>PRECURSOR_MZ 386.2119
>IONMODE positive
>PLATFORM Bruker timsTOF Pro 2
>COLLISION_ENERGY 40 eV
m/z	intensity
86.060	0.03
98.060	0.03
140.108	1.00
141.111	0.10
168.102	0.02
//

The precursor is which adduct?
[M+H]+
Exact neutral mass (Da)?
385.2035
Anyone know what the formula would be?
C18H31N3O4S
Write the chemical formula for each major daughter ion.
140.108 C8H14NO+; 86.060 C4H8NO+
What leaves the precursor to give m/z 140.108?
C10H18N2O3S
Functional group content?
amide; lactam; sulfonamide; piperidine; pyrrolidine
Identify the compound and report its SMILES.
CC(C)C(C(=O)N1CCC(S(=O)(=O)N2CCCC2)CC1)N1CCCC1=O
